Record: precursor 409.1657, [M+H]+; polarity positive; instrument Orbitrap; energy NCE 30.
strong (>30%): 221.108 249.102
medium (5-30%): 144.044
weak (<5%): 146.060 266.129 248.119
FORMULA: C25H20N4O2
CLASS: Organic acids and derivatives > Carboxylic acids and derivatives > Amino acids, peptides, and analogues
GROUPS: amide, lactam, benzene ring, indole
SMILES: c1cccc(C2=NC(NC(=O)c3cc4ccccc4[nH]3)C(=O)N(C)c3ccccc32)c1
NAME: Devazepide
